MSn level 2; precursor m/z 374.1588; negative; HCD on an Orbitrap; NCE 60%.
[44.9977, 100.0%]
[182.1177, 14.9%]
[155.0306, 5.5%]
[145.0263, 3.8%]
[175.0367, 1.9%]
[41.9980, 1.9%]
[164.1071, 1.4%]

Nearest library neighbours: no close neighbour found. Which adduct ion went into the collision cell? [M+HCOO]-. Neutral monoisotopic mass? 329.1603. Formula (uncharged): C17H22F3NO2. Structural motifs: amide; alcohol; benzene ring; trifluoromethyl. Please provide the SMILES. O=C(CC1CCCCC1)NCC(O)c1ccc(C(F)(F)F)cc1.
